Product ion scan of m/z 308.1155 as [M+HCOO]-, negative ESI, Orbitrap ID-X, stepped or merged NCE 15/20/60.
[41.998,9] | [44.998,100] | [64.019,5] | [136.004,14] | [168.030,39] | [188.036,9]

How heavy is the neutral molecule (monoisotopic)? 263.1169
Possible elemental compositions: C15H13N5 (+0.8 ppm), C11H18FNO5 (+1.5 ppm), C12H22FNS2 (-1.8 ppm); 6 CHNOPSFCl formulas within 5 ppm
What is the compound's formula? C11H18FNO5
Key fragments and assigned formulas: 168.030 C7H6NO4-, 136.004 C6H2NO3-, 44.998 CHO2-, 41.998 CNO-
Lost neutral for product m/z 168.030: C5H13FO3
Diagnostic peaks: 41.998 = cyanate
2D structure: C(F)C(=O)C(CC(=O)OC)NC(=O)OC(C)(C)C
Exam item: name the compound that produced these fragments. Boc-D-FMK
